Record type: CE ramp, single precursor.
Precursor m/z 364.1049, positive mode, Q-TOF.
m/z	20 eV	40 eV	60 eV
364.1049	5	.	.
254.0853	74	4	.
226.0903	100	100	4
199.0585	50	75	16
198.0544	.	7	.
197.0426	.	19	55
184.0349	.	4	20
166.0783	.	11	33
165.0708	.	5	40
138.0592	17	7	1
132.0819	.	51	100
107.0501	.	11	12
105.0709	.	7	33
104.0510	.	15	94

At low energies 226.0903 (C11H16NO2S+) dominates the spectrum; 132.0819 (C9H10N+) does so at high energies.
1. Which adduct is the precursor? [M+H]+
2. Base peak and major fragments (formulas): 254.0853 C12H16NO3S+, 226.0903 C11H16NO2S+, 199.0585 C13H11S+, 197.0426 C13H9S+, 138.0592 C4H12NO2S+, 132.0819 C9H10N+, 104.0510 C7H6N+
3. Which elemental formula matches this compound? C18H21NO3S2
4. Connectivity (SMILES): N(CCS(=O)(=O)CC)C(=O)C(Sc1ccccc1)c1ccccc1
